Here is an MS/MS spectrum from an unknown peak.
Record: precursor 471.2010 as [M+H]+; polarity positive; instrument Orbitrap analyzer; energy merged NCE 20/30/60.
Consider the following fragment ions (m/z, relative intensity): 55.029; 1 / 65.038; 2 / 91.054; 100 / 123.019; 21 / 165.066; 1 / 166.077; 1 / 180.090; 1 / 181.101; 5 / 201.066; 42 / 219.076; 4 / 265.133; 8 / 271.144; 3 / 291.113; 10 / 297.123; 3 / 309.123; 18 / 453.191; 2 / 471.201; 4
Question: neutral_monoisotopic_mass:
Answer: 470.1954
Question: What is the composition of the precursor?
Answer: C27H27N4O4+
Question: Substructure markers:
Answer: 91.054 = benzyl/tropylium
Question: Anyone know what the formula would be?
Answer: C27H26N4O4
Question: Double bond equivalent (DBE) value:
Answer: 17
Question: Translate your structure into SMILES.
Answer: n1(Cc2ccccc2)cc(C(=O)Nc2cc(NC(C)=O)ccc2OC)c(OCc2ccccc2)n1
